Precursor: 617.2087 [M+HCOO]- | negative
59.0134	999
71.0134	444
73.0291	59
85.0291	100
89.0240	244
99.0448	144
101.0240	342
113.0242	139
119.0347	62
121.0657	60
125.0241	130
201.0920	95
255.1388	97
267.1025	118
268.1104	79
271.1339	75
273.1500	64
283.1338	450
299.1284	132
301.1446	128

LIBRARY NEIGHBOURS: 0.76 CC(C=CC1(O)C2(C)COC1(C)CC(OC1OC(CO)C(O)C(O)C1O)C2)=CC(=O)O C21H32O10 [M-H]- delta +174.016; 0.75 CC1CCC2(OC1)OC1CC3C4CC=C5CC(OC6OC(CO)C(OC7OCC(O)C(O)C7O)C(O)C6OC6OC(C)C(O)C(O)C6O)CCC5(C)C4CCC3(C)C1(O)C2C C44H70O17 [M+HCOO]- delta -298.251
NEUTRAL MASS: 572.2105
FORMULA: C26H36O14
FRAGMENTS: 299.1284 C18H19O4-; 283.1338 C18H19O3-; 113.0242 C5H5O3-; 101.0240 C4H5O3-; 99.0448 C5H7O2-; 89.0240 C3H5O3-; 71.0134 C3H3O2-; 59.0134 C2H3O2-
DIAGNOSTIC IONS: 113.0242 = hexuronic-acid or hexose ring fragment, 59.0134 = acetate or sugar cross-ring ion
CLASS: Prenol lipids
NP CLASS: Terpenoids; Triterpenoids
NAME: Eurycomanol 2-O-
SMILES: C12(C)C(CC3OC(=O)C(O)C4(O)C(=C)C(O)C5(O)OCC34C51)C(C)=CC(OC1OC(CO)C(O)C(O)C1O)C2O
INSTRUMENT: Orbitrap ID-X
COLLISION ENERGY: NCE 60%
